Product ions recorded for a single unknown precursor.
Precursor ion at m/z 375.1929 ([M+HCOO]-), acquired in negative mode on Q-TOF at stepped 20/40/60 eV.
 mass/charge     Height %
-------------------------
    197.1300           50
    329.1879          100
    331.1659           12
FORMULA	C19H26N2O3
SMILES	Cc1ccc(CC(=O)N2CCC(C3OCCC3C(N)=O)CC2)cc1
